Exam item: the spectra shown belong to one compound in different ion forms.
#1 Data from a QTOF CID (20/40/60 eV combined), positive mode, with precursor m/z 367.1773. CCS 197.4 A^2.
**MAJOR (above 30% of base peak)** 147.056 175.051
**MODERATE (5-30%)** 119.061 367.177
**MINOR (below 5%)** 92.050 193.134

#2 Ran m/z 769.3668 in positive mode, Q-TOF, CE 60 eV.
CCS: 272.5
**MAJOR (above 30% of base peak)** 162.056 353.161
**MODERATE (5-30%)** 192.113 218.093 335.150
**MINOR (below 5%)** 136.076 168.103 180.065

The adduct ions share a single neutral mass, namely 384.1806 from 367.1773 as [M+H-H2O]+; 384.1798 from 769.3668 as [2M+H]+.
Formula: C20H24N4O4
Fragments: from the [M+H-H2O]+ precursor, 175.051 C9H7N2O2+; 147.056 C8H7N2O+; 119.061 C7H7N2+; 92.050 C6H6N+
Smiles: CCc1[nH]c(C(=O)Nc2cccc(N3CCCNC3=O)c2)c(C)c1C(=O)OC
Name: methyl 2-ethyl-4-methyl-5-{[3-(2-oxo-1,3-diazinan-1-yl)phenyl]carbamoyl}-1H-pyrrole-3-carboxylate
